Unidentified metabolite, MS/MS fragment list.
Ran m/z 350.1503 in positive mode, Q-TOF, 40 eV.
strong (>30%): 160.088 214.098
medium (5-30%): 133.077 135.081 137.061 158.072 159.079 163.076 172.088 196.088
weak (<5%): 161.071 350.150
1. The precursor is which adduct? [M+H]+
2. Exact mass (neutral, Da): 349.1426
3. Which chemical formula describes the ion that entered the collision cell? C20H20N3O3+
4. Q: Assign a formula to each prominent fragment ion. 214.098 C12H12N3O+, 172.088 C10H10N3+, 163.076 C10H11O2+, 160.088 C9H10N3+, 159.079 C11H11O+, 158.072 C9H8N3+, 137.061 C8H9O2+, 135.081 C9H11O+
5. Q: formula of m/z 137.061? C8H9O2+
6. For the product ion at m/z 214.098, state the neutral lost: C8H8O2
7. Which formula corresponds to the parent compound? C20H19N3O3
8. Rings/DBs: 13
9. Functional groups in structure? amide; methoxy; benzene ring; imidazole
10. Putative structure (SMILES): COc1ccc2c(c1)OCC(C(=O)Nc1ccc(-c3c[nH]cn3)cc1)C2
